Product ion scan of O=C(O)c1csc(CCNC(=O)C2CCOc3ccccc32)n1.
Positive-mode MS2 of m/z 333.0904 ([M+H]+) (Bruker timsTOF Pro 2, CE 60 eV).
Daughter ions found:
Mass      I(rel)    label
-----------------------------
77.040    12        C6H5+
79.056    13        C6H7+
84.975    2
103.055   14        C8H7+
105.071   86        C8H9+
110.007   24        C5H4NS+
115.055   3         C9H7+
126.002   15        C5H4NOS+
131.050   5         C9H7O+
133.066   31        C9H9O+
138.002   100       C6H4NOS+
156.012   4         C6H6NO2S+
